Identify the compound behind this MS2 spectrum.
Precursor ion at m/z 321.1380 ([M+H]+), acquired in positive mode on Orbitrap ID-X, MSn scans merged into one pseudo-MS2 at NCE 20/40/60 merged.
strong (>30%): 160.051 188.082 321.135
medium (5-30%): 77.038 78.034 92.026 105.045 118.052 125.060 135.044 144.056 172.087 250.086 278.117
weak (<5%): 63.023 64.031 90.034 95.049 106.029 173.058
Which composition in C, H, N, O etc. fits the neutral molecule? C15H20N4O2S. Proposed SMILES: CCCSc1n[nH]c(=O)nc1Nc1ccccc1OC(C)C.
